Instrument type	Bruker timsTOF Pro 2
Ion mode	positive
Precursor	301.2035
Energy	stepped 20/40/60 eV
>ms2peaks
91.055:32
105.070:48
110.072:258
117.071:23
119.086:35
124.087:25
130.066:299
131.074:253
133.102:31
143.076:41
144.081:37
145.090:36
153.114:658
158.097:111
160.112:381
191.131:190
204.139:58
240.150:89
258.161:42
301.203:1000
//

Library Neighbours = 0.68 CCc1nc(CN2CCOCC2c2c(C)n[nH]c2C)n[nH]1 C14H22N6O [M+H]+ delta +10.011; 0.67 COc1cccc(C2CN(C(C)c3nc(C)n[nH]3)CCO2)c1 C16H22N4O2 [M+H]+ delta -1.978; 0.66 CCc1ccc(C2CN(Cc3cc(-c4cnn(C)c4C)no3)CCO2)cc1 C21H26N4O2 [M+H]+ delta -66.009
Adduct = [M+H]+
Formula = C17H24N4O
Precursor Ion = C17H25N4O+
Fragments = 160.112 C11H14N+; 153.114 C7H13N4+; 130.066 C9H8N+
Smiles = C1CN(Cc2n[nH]c(CC)n2)CC(c2ccc(CC)cc2)O1
